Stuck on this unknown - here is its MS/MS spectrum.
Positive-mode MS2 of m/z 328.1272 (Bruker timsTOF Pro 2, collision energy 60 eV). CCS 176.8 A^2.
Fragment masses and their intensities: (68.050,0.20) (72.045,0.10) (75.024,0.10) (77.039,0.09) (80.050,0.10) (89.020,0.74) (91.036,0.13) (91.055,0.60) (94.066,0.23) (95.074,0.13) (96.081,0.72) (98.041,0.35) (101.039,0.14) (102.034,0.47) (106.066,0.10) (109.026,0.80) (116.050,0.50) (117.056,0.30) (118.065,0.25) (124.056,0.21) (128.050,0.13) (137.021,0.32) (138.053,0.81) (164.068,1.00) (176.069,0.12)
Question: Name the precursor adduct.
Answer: [M+H]+
Question: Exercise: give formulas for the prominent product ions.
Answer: 164.068 C7H9F3N+, 138.053 C5H7F3N+, 109.026 C4H4F3+
Question: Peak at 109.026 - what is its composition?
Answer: C4H4F3+
Question: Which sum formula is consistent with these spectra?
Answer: C15H16F3N3O2
Question: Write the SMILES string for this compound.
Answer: N#Cc1cccc(OCCN2CC(C(N)=O)C(C(F)(F)F)C2)c1
